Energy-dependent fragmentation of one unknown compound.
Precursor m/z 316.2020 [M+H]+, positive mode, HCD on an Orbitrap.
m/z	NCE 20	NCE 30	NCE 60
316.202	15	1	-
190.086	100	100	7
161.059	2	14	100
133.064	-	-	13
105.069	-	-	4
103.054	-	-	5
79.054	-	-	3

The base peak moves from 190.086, C11H12NO2+, at the lowest energy to 161.059, C10H9O2+, at the highest.
Formula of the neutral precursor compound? C18H25N3O2
Any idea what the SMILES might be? COc1ccc(C(=O)N2CC3CCCC3(N)C2)c2c1CNCC2
